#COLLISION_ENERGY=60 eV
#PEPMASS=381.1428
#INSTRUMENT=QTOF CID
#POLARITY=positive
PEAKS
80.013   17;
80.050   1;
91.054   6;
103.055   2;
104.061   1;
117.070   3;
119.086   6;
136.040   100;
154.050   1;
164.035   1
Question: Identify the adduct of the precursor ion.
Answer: [M+H]+
Question: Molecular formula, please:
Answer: C19H19F3N2O3
Question: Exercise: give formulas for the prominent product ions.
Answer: 119.086 C9H11+, 117.070 C9H9+, 91.054 C7H7+, 80.013 C4H2NO+
Question: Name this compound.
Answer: N-[2-(4-methylphenyl)ethyl]-N-(2,2,2-trifluoroethyl)-2H,3H-[1,4]dioxino[2,3-b]pyridine-6-carboxamide
Question: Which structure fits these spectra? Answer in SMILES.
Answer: Cc1ccc(CCN(CC(F)(F)F)C(=O)c2ccc3c(n2)OCCO3)cc1
